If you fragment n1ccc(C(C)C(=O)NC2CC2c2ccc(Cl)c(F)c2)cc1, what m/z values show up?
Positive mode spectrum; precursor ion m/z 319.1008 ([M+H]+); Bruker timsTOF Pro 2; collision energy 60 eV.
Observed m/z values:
major [30-100%]: 93.058 [C6H7N+] 106.066 [C7H8N+] | moderate [5-30%]: 77.039 79.042 [C5H5N+] 80.050 [C5H6N+] 108.081 [C7H10N+] 133.045 [C9H6F+] 134.054 [C9H7F+] | minor [0-5%]: 78.035 79.055 92.050 [C6H6N+] 143.007 [C7H5ClF+]
CCS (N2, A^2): 186.7
